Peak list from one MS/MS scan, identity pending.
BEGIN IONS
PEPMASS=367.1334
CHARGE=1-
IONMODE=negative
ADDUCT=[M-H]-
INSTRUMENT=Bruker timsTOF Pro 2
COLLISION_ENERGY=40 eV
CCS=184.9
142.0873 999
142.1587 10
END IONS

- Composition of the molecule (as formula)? C17H24N2O5S
- Top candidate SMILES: CS(=O)(=O)CC(NC(=O)N1CCCC(CC(=O)O)C1)c1ccccc1
